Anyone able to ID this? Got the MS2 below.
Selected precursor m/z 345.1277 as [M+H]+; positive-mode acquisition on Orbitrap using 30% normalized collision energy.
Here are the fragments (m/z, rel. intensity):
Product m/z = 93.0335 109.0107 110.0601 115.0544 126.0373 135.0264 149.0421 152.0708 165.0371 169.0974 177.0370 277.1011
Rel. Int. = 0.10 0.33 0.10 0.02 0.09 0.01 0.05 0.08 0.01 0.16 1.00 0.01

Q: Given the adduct [M+H]+, what is the neutral mass? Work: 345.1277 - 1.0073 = 344.1204 Da.
Even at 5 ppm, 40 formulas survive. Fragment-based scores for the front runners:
C15H21FN2O4S -0.5 ppm, 100%
C11H20N8OS2 +0.8 ppm, 88%
C9H22FN6O3PS +2.5 ppm, 95%
C18H20N2O3S +2.8 ppm, 100%
Coverage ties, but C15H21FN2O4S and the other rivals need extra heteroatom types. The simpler C18H20N2O3S is right (+2.8 ppm; RDBE 10).
Working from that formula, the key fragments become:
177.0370 C10H9OS+, loss of C8H12N2O2
169.0974 C8H13N2O2+, loss of C10H8OS
110.0601 C6H8NO+, loss of C12H13NO2S
109.0107 C6H5S+, loss of C12H16N2O3
93.0335 C6H5O+, loss of C12H16N2O2S
All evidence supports C18H20N2O3S with the connectivity Cc1noc(C)c1CCC(=O)NCC(c1ccsc1)c1ccco1.
